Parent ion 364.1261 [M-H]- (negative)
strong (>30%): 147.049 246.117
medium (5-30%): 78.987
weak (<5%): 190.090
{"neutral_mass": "365.1331", "formula": "C15H27NO5S2", "fragments": "246.117 C11H20NO3S-, 147.049 C6H11O2S-, 78.987 CH3O2S-", "rdbe": "3", "smiles": "CCCCN(C(=O)CS(=O)(=O)C1CCCC1)C1CCS(=O)(=O)C1", "instrument": "Bruker timsTOF Pro 2", "collision_energy": "20 eV", "ccs": "189.3"}
